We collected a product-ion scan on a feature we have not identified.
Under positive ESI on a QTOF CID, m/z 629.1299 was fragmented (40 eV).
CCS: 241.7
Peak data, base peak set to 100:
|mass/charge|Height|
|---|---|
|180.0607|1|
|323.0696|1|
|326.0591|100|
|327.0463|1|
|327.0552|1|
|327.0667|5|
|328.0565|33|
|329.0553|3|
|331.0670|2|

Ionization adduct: [2M+Na]+
Which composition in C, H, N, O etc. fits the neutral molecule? C13H18ClNO3S
What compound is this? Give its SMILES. Cc1c(Cl)cccc1S(=O)(=O)NC1(CCO)CCC1
